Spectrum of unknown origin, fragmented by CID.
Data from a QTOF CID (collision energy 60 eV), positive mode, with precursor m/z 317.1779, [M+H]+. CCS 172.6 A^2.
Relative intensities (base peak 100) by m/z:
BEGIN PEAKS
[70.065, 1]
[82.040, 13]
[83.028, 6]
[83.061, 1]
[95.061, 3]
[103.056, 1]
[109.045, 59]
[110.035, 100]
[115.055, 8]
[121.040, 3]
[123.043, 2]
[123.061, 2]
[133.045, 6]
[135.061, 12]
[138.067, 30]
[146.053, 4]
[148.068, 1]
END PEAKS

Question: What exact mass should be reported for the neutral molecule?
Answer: 316.1699
Question: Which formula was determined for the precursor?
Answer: C17H22FN4O+
Question: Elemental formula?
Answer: C17H21FN4O
Question: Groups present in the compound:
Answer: urea, benzene ring, pyrrolidine, pyrazole, aryl fluoride
Question: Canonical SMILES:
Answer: c1cc(CC2CCCN2C(=O)Nc2cnn(CC)c2)ccc1F
Question: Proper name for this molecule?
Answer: N-(1-ethyl-1H-pyrazol-4-yl)-2-[(4-fluorophenyl)methyl]pyrrolidine-1-carboxamide
